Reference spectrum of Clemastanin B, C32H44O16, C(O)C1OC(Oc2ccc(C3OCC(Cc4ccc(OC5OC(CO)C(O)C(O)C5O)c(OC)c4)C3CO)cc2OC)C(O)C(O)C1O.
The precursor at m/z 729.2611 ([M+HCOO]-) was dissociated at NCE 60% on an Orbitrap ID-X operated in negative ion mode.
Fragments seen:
"Product m/z","I(rel) (%)","Ion"
"121.0293","7","C7H5O2-"
"136.0527","7","C8H8O2-"
"150.0321","6","C8H6O3-"
"159.0450","17","C10H7O2-"
"160.0528","85","C10H8O2-"
"161.0606","13","C10H9O2-"
"163.0399","5","C9H7O3-"
"164.0477","7","C9H8O3-"
"173.0605","10","C11H9O2-"
"174.0682","8","C11H10O2-"
"175.0761","100","C11H11O2-"
"177.0554","13","C10H9O3-"
"178.0632","68","C10H10O3-"
"192.0788","44","C11H12O3-"
"193.0864","9","C11H13O3-"
"329.1378","34","C19H21O5-"
